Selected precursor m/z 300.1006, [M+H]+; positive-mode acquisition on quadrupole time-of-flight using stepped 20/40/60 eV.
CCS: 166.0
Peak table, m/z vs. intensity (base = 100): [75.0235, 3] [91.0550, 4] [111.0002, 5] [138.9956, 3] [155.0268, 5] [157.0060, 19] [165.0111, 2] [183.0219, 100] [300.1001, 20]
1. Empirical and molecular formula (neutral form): C14H18ClNO4
2. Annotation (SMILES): OCC1CN(Cc2cc3c(cc2Cl)OCCO3)CC1O
